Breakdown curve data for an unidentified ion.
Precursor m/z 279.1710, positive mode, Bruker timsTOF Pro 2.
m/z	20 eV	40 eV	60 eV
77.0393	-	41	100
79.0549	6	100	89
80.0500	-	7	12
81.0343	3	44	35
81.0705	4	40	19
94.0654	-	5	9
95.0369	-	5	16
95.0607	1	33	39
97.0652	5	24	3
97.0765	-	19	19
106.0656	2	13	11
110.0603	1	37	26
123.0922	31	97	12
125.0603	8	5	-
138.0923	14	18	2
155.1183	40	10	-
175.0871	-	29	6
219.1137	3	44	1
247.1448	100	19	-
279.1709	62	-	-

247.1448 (C14H19N2O2+) dominates at low energy and 77.0393 (C6H5+) at high energy.
{"adduct": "[M+H]+", "formula": "C15H22N2O3", "smiles": "COCCC1(c2noc(C3CC4CCC3O4)n2)CCC1"}
